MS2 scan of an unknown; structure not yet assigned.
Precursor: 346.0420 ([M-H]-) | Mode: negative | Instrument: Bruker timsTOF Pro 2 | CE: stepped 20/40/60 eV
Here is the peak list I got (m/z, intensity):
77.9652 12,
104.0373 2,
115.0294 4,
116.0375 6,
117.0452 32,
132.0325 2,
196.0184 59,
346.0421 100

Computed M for [M-H]-: 346.0420 + 1.0073 = 347.0493
Formula: C16H14ClN3O2S, -0.7 ppm, RDBE 11 (one of 109 candidates at 10 ppm).
Reading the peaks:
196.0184 C7H6N3O2S-, loss of C9H7Cl
117.0452 C7H5N2-, loss of C9H8ClNO2S
116.0375 C7H4N2-, loss of C9H9ClNO2S
115.0294 C7H3N2-, loss of C9H10ClNO2S
77.9652 NO2S-, loss of C16H13ClN2
Record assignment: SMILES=N#Cc1cc(S(N)(=O)=O)ccc1NC1CCc2cc(Cl)ccc21; formula=C16H14ClN3O2S
Configuration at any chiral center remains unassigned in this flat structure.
